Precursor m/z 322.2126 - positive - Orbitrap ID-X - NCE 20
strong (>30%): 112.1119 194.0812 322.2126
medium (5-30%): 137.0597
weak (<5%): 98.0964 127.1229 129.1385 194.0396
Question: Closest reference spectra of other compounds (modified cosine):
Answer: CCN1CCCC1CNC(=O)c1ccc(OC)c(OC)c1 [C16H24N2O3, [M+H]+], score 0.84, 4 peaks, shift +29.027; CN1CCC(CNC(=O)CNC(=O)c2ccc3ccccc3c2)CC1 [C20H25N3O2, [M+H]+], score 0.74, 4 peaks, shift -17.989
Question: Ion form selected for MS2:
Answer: [M+H]+
Question: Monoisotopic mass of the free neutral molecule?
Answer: 321.2052
Question: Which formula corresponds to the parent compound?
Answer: C17H27N3O3
Question: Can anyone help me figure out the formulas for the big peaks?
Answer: 194.0812 C10H12NO3+, 137.0597 C8H9O2+, 129.1385 C7H17N2+, 112.1119 C7H14N+
Question: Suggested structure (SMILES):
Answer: CCN1CCCC1CNCc1ccc(OCC(N)=O)c(OC)c1
